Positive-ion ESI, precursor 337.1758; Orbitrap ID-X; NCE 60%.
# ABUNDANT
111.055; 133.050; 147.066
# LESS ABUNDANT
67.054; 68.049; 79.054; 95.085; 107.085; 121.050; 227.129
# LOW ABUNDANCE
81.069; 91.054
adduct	[M+H]+
neutral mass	336.1699
precursor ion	C18H21N6O+
formula	C18H20N6O
groups	aniline nitrogen, nitrile, pyrrolidine, pyrimidine
smiles	c1cc(C#N)nc(N2CC3CCCC3(COc3nccc(C)n3)C2)n1
